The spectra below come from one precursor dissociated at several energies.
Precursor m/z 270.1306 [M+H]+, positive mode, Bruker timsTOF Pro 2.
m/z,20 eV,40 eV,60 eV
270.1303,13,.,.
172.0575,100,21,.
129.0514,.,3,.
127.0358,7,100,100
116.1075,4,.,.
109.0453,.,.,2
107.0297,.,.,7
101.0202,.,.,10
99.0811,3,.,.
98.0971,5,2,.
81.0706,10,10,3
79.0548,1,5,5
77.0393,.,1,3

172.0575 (C8H8F2NO+) is most intense at low collision energy but is overtaken by 127.0358 (C7H5F2+) at high collision energy.
1. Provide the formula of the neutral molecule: C14H17F2NO2
2. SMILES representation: CC(CO)(NC(=O)Cc1cccc(F)c1F)C1CC1
